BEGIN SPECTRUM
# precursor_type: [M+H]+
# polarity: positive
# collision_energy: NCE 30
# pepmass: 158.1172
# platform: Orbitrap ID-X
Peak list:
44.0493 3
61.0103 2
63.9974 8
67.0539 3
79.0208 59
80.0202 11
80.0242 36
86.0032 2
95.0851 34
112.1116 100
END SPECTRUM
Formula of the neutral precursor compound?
C8H15NO2
Putative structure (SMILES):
CC1CCCCC1(N)C(=O)O
